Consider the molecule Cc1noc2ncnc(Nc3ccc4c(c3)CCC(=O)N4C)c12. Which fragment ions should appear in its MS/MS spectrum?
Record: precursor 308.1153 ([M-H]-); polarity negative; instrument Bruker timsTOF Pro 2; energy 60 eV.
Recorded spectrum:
(264.089, 100%); (196.051, 50%); (237.078, 35%); (238.085, 32%); (265.082, 18%); (222.055, 18%); (168.057, 17%); (292.083, 17%); (180.057, 16%); (223.062, 16%); (249.068, 16%); (248.057, 15%)
CCS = 176.5
